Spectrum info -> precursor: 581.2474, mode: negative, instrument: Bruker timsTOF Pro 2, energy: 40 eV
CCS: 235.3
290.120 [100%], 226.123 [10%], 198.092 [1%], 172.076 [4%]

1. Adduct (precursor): [2M-H]-
2. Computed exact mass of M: 291.1271
3. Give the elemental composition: C16H18FNO3
4. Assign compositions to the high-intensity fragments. 290.120 C16H17FNO3-, 226.123 C15H16NO-, 172.076 C11H10NO-
5. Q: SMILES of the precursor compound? O=C(O)C1CCN(C(=O)C2(Cc3ccccc3F)CC2)C1
